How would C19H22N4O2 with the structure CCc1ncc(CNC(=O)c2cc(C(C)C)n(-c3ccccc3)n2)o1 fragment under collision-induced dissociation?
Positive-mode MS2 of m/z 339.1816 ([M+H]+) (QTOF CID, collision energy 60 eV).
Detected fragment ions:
DOMINANT (over 30%): [213.1029; 116.0504; 212.1193; 143.0611; 155.0614; 169.0772]
INTERMEDIATE (5 to 30%): [77.0395; 170.0776; 104.0501; 197.0719; 196.0881; 142.0536; 198.0787; 118.0657; 238.1352; 89.0390; 250.0987; 103.0418; 143.0741]
MINOR (up to 5%): [144.0811]
Ion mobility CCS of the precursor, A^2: 196.4
